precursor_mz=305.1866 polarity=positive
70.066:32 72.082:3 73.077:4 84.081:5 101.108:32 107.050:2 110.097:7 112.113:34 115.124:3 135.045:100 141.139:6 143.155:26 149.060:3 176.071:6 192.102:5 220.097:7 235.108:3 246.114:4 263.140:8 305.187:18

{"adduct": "[M+H]+", "formula": "C17H24N2O3", "diagnostic_ions": "70.066 = pyrrolinium (proline/pyrrolidine immonium)", "smiles": "CC(C)N1CCC(N(C)C(=O)Cc2cccc(C(=O)O)c2)C1", "instrument": "Bruker timsTOF Pro 2", "collision_energy": "40 eV", "ccs": "169.3"}
